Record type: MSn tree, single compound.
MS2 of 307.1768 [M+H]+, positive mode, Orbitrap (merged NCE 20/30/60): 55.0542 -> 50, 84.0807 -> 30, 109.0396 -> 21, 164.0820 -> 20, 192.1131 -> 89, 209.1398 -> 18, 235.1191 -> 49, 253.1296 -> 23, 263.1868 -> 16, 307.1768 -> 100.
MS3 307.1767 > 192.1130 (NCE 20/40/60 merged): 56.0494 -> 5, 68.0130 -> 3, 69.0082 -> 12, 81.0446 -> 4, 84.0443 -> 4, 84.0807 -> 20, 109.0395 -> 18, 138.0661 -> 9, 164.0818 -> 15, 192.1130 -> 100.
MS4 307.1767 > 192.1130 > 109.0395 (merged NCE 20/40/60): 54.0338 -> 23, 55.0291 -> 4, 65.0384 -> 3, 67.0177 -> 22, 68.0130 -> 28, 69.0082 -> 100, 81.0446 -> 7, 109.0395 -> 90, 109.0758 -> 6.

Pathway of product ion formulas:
C15H23N4O3+ -(C5H9NO2)-> C10H14N3O+ -(C5H9N)-> C5H5N2O+
Neutral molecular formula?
C15H22N4O3
Translate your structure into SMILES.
Cc1cc(=O)[nH]c(N2CCCC(NC(=O)OCC3CC3)C2)n1
